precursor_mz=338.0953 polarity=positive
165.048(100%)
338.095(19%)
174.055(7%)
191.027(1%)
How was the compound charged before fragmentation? [M+H]+
Provide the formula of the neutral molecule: C18H15N3O2S
Write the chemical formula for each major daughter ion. 174.055 C10H8NO2+; 165.048 C8H9N2S+
Tentative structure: Cc1ccc2nc(NC(=O)Cc3noc4ccc(C)cc34)sc2c1
Instrument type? Orbitrap ID-X
Collision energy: NCE 20%
